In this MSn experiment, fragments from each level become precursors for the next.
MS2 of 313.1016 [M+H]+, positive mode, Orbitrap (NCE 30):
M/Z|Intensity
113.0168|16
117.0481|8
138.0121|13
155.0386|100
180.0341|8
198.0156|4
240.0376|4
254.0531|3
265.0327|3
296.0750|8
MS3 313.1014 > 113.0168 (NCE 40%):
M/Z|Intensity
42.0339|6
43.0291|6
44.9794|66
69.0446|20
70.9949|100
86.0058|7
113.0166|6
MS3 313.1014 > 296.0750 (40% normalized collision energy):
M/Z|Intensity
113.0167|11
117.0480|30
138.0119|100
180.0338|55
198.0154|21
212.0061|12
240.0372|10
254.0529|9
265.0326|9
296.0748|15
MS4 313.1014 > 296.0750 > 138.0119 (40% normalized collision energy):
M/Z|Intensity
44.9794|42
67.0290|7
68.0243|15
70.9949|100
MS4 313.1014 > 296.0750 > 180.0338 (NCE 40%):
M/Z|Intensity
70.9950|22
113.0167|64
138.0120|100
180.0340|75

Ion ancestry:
C10H17N8S2+ -(C6H12N6S)-> C4H5N2S+
C10H17N8S2+ -(H3N)-> C10H14N7S2+ -(C5H10N4S)-> C5H4N3S+
Predicted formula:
C10H16N8S2
SMILES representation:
C(#N)NC(=NC)NCCSCc1csc(N=C(N)N)n1
Proper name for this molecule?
Tiotidine
